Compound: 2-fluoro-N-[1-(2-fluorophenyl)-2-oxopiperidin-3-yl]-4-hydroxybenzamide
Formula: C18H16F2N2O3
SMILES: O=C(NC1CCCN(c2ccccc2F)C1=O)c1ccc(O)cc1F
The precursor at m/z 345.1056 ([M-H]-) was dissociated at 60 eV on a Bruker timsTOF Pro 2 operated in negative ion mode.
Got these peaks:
90.011=0.11 C6H2O-,91.019=0.23 C6H3O-,110.018=0.70 C6H3FO-,111.025=1.00 C6H4FO-,118.029=0.04 C7H4NO-,131.036=0.02 C8H5NO-,136.021=0.27 C7H3FNO-,138.015=0.02,139.020=0.17 C7H4FO2-,146.024=0.05 C8H4NO2-,172.040=0.05 C10H6NO2-
